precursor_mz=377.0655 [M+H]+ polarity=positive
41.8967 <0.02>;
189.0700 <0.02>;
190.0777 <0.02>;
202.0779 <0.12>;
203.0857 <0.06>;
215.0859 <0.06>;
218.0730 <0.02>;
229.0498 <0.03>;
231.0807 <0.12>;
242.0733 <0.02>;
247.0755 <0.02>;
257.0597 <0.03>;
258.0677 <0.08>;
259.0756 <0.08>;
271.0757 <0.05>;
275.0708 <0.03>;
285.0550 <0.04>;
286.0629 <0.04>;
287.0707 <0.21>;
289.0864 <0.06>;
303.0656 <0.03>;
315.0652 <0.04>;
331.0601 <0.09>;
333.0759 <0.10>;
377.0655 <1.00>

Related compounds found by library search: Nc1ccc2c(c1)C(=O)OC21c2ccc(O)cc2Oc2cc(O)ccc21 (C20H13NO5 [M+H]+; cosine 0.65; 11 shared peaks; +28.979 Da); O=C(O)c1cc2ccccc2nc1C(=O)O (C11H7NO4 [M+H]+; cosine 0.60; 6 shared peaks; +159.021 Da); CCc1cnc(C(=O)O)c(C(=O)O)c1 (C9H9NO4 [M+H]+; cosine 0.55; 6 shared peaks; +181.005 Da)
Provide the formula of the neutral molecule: C21H12O7
So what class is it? Organoheterocyclic compounds > Benzopyrans > 1-benzopyrans
State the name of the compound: 6-Carboxyfluorescein
SMILES: c12cc(O)ccc1C1(OC(=O)c3ccc(C(=O)O)cc31)c1ccc(O)cc1O2
Instrument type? Orbitrap ID-X
Collision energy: NCE 20/60/75 merged
